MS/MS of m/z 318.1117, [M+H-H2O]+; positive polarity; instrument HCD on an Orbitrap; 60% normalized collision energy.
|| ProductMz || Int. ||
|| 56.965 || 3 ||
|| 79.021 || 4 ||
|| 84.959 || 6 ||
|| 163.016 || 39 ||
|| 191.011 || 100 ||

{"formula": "C15H17F4NO3", "smiles": "COCC1(O)CCN(C(=O)c2cc(C(F)(F)F)ccc2F)CC1"}
